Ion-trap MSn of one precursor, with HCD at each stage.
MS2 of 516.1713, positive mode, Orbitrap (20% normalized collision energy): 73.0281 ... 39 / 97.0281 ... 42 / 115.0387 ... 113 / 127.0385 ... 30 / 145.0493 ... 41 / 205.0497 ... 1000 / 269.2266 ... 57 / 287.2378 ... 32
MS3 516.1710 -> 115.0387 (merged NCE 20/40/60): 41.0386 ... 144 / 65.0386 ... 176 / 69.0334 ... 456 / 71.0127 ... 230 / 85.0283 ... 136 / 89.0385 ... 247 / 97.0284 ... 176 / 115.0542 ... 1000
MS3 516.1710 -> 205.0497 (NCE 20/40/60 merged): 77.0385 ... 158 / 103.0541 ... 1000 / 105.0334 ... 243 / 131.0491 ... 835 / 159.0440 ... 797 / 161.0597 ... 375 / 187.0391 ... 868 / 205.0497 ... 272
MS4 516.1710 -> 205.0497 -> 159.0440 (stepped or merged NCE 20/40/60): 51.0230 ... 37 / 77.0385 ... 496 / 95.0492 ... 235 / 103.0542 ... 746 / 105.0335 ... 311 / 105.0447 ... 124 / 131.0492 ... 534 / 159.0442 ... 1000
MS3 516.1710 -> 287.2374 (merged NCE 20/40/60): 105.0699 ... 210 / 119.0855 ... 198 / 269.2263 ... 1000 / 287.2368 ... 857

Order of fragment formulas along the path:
C22H30NO13+ -(C17H23NO10)-> C5H7O3+
C22H30NO13+ -(C11H21NO9)-> C11H9O4+ -(CH2O2)-> C10H7O2+
Adduct	[M+NH4]+
Formula	C22H26O13
Class	Organic oxygen compounds > Organooxygen compounds > Carbohydrates and carbohydrate conjugates
Smiles	O=C(O)c1cc(OC2OC(COC3OCC(O)C(O)C3O)C(O)C(O)C2O)c2ccccc2c1O
